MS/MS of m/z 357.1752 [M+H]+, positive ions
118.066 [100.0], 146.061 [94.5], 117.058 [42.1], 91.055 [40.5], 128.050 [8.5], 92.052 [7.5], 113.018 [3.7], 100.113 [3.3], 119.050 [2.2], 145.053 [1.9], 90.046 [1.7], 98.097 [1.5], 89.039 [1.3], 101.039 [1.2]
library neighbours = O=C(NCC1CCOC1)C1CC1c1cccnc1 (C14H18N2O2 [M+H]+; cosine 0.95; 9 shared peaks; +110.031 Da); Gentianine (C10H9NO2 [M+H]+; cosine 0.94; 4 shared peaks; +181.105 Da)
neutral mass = 356.1671
candidate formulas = C17H31Cl2FO2 (-1.7 ppm), C17H29N2O2PS (-2.3 ppm), C19H24N4OS (+2.4 ppm), C9H19F3N10O2 (+9.7 ppm); 60 CHNOPSFCl formulas within 10 ppm
formula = C19H24N4OS
fragments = 146.061 C9H8NO+; 118.066 C8H8N+; 117.058 C8H7N+
groups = amide; tertiary amine; pyridine; piperidine; thiazole
smiles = CC1CCCN(Cc2csc(NC(=O)C3CC3c3cccnc3)n2)C1
instrument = Bruker timsTOF Pro 2
collision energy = 60 eV
ccs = 189.1
